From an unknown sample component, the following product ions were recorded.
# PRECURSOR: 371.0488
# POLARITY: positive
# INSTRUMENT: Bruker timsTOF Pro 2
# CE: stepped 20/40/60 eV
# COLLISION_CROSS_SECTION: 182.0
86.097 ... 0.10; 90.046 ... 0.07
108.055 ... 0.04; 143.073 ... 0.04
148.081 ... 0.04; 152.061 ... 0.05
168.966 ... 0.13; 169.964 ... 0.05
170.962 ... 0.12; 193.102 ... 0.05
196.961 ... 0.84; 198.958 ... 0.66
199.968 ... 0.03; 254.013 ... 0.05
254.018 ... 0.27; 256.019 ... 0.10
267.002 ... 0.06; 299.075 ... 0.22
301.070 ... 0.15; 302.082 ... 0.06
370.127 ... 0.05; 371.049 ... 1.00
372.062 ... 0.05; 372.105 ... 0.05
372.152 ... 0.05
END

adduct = [M+Na]+
formula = C15H17BrN4O
smiles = Cc1c(Br)cccc1C(=O)NCCc1nncn1C1CC1
